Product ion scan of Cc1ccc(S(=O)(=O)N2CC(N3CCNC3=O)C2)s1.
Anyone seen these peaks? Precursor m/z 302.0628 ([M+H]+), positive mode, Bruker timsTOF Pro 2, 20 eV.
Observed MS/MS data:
strong (>30%): 99.056 [C4H7N2O+] 113.072 [C5H9N2O+] 302.064 [C11H16N3O3S2+]
medium (5-30%): 87.056 [C3H7N2O+] 125.072 [C6H9N2O+] 141.090 160.974 [C5H5O2S2+]
weak (<5%): 216.015 [C8H10NO2S2+]
Collision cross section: 162.0
